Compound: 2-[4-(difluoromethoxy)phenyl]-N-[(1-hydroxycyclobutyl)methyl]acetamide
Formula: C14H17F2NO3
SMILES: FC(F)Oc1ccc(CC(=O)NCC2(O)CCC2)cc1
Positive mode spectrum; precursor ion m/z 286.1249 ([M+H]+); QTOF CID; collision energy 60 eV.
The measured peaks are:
```text
157.0449|3;
107.0494|100 (C7H7O+);
84.0813|4 (C5H10N+);
79.0551|8;
77.0386|14 (C6H5+)
```
CCS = 164.8
